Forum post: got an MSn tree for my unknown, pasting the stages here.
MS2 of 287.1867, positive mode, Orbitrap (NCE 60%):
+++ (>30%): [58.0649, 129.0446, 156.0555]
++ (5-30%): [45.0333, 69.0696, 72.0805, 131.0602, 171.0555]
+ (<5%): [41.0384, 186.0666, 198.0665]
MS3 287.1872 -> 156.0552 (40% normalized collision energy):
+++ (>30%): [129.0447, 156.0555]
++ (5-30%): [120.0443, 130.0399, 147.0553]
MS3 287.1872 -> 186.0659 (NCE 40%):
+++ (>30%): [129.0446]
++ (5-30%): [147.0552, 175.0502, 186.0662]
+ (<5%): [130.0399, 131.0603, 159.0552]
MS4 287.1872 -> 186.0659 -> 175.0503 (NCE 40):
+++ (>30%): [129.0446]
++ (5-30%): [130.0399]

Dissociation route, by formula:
C16H23N4O+ -(C7H17NO)-> C9H6N3+
C16H23N4O+ -(C6H15N)-> C10H8N3O+
ADDUCT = [M+H]+
FORMULA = C16H22N4O
SMILES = CC(C)C(CN(C)C)NC(=O)c1nncc2ccccc12
NAME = N-[1-(dimethylamino)-3-methylbutan-2-yl]phthalazine-1-carboxamide
